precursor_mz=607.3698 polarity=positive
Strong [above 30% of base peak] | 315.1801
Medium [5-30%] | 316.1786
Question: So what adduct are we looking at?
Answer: [2M+Na]+
Question: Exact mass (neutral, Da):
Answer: 292.1899
Question: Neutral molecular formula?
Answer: C15H24N4O2
Question: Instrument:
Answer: Bruker timsTOF Pro 2
Question: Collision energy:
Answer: 20 eV
Question: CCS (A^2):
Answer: 250.6
